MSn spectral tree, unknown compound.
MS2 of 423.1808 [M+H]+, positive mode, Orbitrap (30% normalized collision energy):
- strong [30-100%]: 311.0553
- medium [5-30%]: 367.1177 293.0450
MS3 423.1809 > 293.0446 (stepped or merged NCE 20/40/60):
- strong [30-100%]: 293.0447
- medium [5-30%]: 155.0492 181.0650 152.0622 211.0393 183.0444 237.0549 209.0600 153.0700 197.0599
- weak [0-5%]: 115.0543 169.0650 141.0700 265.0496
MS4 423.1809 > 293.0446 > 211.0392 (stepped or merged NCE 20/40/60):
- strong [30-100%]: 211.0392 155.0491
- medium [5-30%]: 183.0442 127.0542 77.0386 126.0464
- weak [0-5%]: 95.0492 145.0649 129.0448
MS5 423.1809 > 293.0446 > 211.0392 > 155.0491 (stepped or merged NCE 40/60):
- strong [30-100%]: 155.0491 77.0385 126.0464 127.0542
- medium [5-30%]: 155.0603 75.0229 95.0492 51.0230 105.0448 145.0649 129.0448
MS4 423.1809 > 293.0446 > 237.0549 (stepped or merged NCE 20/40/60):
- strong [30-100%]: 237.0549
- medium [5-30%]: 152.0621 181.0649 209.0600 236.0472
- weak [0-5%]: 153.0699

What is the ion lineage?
C25H27O6+ -(C8H18O)-> C17H9O5+ -(C2O2)-> C15H9O3+
Suggest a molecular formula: C25H26O6. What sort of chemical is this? Phenylpropanoids and polyketides > Isoflavonoids > Isoflavans. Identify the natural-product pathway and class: Shikimates and Phenylpropanoids; Isoflavonoids. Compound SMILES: CC(C)=CCc1c(O)c(CC=C(C)C)c2occ(-c3ccc(O)cc3O)c(=O)c2c1O. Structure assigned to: 8-prenylluteone. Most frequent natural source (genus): Erythrina.
